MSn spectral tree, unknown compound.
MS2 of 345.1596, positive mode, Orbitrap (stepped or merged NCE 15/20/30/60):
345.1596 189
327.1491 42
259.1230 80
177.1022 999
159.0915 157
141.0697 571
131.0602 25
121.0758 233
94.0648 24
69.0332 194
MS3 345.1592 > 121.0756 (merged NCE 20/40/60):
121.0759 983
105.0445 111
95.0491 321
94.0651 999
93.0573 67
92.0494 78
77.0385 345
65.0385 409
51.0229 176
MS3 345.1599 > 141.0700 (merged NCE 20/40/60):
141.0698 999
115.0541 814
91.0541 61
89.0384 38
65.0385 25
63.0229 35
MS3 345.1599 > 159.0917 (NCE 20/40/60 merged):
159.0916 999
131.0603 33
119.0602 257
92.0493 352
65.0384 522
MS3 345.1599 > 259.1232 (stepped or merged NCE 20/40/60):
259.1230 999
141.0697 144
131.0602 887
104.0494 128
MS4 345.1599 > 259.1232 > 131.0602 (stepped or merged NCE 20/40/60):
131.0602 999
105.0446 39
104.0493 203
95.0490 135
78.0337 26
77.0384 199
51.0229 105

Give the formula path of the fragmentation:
C22H21N2O2+ -(C15H12O2)-> C7H9N2+
C22H21N2O2+ -(C11H12N2O2)-> C11H9+
C22H21N2O2+ -(C12H10O2)-> C10H11N2+
C22H21N2O2+ -(C4H6O2)-> C18H15N2+ -(C10H8)-> C8H7N2+
Adduct	[M+H]+
Formula	C22H20N2O2
Smiles	c1cccc2c(CC(=O)N3CC(C)C(=O)Nc4ccccc43)cccc12
Name	3-methyl-5-[2-(naphthalen-1-yl)acetyl]-2,3,4,5-tetrahydro-1H-1,5-benzodiazepin-2-one
